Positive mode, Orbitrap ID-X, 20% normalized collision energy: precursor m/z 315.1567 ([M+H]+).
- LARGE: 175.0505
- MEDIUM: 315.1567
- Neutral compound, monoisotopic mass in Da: 314.1491
- Which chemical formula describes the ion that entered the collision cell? C15H19N6O2+
- Identify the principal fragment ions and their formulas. 175.0505 C9H7N2O2+
- m/z 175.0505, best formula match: C9H7N2O2+
- Loss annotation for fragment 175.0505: C6H12N4
- Formula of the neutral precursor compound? C15H18N6O2
- Ring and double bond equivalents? 10
- Does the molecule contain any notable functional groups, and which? amide; benzene ring; imidazole
- Report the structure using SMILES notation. CC(C)c1n[nH]c(CNC(=O)c2ccc3[nH]c(=O)n(C)c3c2)n1
